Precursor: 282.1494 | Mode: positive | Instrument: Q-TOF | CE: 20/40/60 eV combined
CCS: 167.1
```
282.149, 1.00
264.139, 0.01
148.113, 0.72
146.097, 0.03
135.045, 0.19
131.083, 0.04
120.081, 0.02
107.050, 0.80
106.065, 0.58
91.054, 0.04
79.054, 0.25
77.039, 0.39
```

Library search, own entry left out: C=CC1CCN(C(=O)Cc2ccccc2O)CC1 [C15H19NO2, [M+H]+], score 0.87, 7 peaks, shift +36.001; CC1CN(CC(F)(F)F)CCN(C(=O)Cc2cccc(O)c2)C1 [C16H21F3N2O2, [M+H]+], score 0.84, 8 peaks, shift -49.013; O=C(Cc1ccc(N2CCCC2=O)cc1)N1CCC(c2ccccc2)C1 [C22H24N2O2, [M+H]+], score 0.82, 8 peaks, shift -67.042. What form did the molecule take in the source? [M+H]+. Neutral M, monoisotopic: 281.1416. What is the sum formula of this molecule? C18H19NO2. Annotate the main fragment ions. 148.113 C10H14N+; 135.045 C8H7O2+; 107.050 C7H7O+; 106.065 C7H8N+; 91.054 C7H7+; 79.054 C6H7+; 77.039 C6H5+. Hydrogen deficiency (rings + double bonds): 10. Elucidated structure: O=C(Cc1ccccc1O)Nc1cccc2c1CCCC2.
